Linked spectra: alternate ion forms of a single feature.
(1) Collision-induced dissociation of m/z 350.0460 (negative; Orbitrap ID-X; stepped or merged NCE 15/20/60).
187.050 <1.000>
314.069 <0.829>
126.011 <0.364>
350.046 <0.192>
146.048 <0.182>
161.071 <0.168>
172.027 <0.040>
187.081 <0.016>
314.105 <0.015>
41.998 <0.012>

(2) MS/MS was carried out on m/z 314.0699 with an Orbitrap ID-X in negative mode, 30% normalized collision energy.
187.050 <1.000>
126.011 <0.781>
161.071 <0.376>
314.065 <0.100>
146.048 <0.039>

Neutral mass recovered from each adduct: 315.0766 from 350.0460 as [M+Cl]-, 315.0772 from 314.0699 as [M-H]-.
1. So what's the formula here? C16H14ClN3O2
2. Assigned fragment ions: from the [M+Cl]- precursor, 314.069 C16H13ClN3O2-; 187.050 C10H7N2O2-; 161.071 C9H9N2O-
3. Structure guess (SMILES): CN1C(=O)Cc2cc(NC(=O)Nc3cccc(Cl)c3)ccc21
